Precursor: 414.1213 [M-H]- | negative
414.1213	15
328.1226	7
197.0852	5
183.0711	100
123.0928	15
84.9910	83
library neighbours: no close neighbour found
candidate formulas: C17H20F3N5O2S (-1.0 ppm), C11H26Cl2F3N7S (-3.3 ppm), C16H22ClN5O6 (+6.5 ppm), C11H23Cl2N9O4 (+8.6 ppm), C20H22F4NO2P (-9.3 ppm); 174 CHNOPSFCl formulas within 10 ppm
formula: C17H20F3N5O2S
name: 2-[(1-cyclohexyl-1H-1,2,3,4-tetrazol-5-yl)sulfanyl]-N-{[2-(trifluoromethoxy)phenyl]methyl}acetamide
smiles: O=C(CSc1nnnn1C1CCCCC1)NCc1ccccc1OC(F)(F)F
instrument: Bruker timsTOF Pro 2
collision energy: 20 eV
ccs: 189.0
